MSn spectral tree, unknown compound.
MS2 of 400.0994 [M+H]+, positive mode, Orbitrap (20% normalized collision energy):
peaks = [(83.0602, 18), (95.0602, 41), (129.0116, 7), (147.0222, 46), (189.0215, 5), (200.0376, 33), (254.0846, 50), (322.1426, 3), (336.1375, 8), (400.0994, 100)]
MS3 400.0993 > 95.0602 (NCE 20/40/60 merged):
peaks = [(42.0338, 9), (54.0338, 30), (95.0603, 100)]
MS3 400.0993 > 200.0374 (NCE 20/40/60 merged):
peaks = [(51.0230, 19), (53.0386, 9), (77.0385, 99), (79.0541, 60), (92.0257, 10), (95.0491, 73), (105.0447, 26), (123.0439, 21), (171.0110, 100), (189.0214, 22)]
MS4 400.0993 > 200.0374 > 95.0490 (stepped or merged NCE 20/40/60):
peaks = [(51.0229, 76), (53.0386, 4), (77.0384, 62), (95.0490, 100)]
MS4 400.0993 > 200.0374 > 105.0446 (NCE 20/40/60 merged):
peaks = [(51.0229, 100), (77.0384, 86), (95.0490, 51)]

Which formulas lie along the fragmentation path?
C16H22N3O5S2+ -(C8H12N2O2S)-> C8H10NO3S+ -(C2H3NO2S)-> C6H7O+
Which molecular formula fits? C16H21N3O5S2. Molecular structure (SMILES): COc1ccccc1S(=O)(=O)N1CCC(S(=O)(=O)c2nccn2C)CC1.
